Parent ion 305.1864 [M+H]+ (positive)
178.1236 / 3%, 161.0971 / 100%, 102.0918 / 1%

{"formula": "C17H24N2O3", "smiles": "COc1ccc(C(NC(=O)NC2(CO)CCC2)C2CC2)cc1", "instrument": "Bruker timsTOF Pro 2", "collision_energy": "20 eV", "ccs": "172.2"}
